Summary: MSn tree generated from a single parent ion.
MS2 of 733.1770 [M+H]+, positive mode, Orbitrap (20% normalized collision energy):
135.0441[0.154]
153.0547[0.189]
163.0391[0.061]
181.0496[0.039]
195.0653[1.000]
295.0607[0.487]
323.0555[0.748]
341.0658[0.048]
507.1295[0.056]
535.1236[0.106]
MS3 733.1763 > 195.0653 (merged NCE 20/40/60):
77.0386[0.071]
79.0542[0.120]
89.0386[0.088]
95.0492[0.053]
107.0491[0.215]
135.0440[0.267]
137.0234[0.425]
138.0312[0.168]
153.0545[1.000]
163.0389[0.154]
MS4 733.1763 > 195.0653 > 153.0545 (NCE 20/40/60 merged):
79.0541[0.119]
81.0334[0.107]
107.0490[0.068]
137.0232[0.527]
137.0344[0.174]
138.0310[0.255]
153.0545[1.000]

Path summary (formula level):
C37H33O16+ -(C27H22O12)-> C10H11O4+ -(C2H2O)-> C8H9O3+
Formula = C37H32O16
Name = 9'-Methyl lithospermate B
Smiles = COC(=O)C(Cc1ccc(O)c(O)c1)OC(=O)C=Cc1ccc(O)c2c1C(C(=O)OC(Cc1ccc(O)c(O)c1)C(=O)O)C(c1ccc(O)c(O)c1)O2
